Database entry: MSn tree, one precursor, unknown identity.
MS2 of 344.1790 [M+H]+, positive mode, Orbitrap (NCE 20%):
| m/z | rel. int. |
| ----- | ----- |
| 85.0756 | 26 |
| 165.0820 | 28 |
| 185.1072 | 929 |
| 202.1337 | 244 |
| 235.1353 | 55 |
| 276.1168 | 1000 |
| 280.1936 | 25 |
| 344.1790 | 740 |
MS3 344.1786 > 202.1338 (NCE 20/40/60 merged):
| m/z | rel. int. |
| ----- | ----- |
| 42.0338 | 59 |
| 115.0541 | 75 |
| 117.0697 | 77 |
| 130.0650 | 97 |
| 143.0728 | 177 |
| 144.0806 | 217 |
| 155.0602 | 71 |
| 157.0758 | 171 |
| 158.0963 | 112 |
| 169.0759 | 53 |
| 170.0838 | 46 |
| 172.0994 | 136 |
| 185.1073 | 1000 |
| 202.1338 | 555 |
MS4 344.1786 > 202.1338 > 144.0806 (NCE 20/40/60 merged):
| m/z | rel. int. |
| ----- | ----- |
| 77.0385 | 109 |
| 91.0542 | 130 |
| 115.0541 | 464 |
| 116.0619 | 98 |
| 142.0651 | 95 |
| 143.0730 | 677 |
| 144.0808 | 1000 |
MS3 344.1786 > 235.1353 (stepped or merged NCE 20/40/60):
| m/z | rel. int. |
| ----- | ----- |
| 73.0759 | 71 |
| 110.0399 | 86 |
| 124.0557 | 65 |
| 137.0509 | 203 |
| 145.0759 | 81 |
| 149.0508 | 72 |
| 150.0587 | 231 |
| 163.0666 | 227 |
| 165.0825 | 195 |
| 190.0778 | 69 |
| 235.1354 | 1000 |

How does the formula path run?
C19H26N3OS+ -(C7H10OS)-> C12H16N3+ -(C2H6N2)-> C10H10N+
Q: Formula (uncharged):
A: C19H25N3OS
Q: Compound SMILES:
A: c1cc(-c2cnn(C)c2)ccc1CCNC(=O)CSC1CCCC1
